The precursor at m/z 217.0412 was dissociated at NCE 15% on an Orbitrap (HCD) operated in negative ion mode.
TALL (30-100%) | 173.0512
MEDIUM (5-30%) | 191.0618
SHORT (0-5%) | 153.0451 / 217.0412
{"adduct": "[M-H]-", "formula": "C11H7FN2O2", "precursor_ion": "C11H6FN2O2-", "fragments": "173.0512 C10H6FN2-; 153.0451 C10H5N2-", "neutral_losses": "CO2 (carbon dioxide) to 173.0512", "smiles": "O=C(O)c1ccc(-c2cncnc2)cc1F", "name": "2-fluoro-4-(pyrimidin-5-yl)benzoic acid"}
